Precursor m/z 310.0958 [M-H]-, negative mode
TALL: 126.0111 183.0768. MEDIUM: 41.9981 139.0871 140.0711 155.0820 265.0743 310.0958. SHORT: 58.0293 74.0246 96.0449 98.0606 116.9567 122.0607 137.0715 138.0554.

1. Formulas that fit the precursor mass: C14H18ClN3O3 (-1.9 ppm), C9H18ClF4N3O2 (+2.3 ppm), C11H21NO7S (-2.6 ppm); 20 CHNOPSFCl formulas within 5 ppm
2. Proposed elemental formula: C14H18ClN3O3
3. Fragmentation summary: 183.0768 C8H11N2O3-; 126.0111 C6H5ClN-; 41.9981 CNO-
4. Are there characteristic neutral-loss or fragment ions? 41.9981 = cyanate
5. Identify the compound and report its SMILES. NC(=O)C1(O)CCCN(CC(=O)Nc2ccccc2Cl)C1
6. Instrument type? Orbitrap ID-X
7. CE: 30% (normalized)
